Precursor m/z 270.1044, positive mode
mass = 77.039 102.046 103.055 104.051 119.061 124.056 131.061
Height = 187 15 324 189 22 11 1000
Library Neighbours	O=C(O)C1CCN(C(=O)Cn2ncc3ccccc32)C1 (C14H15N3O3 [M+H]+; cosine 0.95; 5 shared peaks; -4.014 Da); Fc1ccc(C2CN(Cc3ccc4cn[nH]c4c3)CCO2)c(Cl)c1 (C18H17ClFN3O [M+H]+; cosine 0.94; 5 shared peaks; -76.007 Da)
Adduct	[M+H]+
Candidate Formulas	C15H12FN3O (+2.5 ppm), C9H14F3N3O3 (-6.0 ppm), C8H9F2N9 (+8.3 ppm), C12H16FN3OS (-10.0 ppm); 21 CHNOPSFCl formulas within 10 ppm
Formula	C15H12FN3O
Groups	amide, benzene ring, pyrazole, aryl fluoride
Smiles	n1cc2ccccc2n1CC(=O)Nc1ccc(F)cc1
Instrument	Bruker timsTOF Pro 2
Collision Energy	40 eV
Ccs	161.5
